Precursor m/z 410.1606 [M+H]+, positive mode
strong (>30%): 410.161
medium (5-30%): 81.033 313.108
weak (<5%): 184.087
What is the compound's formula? C24H19N5O2
Identify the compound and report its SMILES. n12ccncc1nc(-c1ccccc1)c2Nc1cccc(C(=O)NCc2ccco2)c1
Annotated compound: N-[(FURAN-2-YL)METHYL]-3-({2-PHENYLIMIDAZO[1,2-A]PYRAZIN-3-YL}AMINO)BENZAMIDE
Instrument: Orbitrap ID-X
Collision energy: NCE 20%
